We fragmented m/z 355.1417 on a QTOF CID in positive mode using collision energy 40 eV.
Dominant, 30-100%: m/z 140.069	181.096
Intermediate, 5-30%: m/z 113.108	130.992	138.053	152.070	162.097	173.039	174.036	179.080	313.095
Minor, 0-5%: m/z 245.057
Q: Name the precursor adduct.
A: [M+H]+
Q: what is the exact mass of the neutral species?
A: 354.1337
Q: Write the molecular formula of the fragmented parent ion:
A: C13H22F3N4O2S+
Q: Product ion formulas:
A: 181.096 C7H12F3N2+; 140.069 C5H9F3N+; 113.108 C6H13N2+
Q: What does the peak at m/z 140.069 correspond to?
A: C5H9F3N+
Q: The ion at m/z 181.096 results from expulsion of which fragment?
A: C6H10N2O2S
Q: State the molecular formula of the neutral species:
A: C13H21F3N4O2S
Q: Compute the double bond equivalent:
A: 4
Q: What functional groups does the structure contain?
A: tertiary amine; sulfonamide; piperazine; imidazole; trifluoromethyl
Q: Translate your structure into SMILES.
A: CC(C)n1cnc(S(=O)(=O)N2CCN(C(C)C(F)(F)F)CC2)c1
